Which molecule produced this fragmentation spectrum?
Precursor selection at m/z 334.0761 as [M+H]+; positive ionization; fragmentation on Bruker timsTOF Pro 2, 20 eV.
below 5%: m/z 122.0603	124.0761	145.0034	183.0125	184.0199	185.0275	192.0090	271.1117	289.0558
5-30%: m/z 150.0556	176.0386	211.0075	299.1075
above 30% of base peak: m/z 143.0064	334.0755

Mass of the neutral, [M+H]+ basis: 334.0761 - 1.0073 = 333.0688 Da
79 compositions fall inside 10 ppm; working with C16H13ClFN3O2 (+2.4 ppm; RDBE 11).
With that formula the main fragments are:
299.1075 C16H14FN3O2+, loss of a chlorine radical (Cl)
211.0075 C9H5ClFN2O+, loss of C7H9NO
143.0064 C7H5ClF+, loss of C9H9N3O2
122.0603 C7H8NO+, loss of C9H6ClFN2O
Substructure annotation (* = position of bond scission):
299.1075 *c1cccc(Cc2noc(-c3noc4c3CCCC4)n2)c1F
211.0075 *c1nc(Cc2cccc(Cl)c2F)no1
143.0064 *Cc1cccc(Cl)c1F
122.0603 *c1noc2c1CCCC2
The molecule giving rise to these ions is Fc1c(Cl)cccc1Cc1noc(-c2noc3c2CCCC3)n1 (C16H13ClFN3O2).
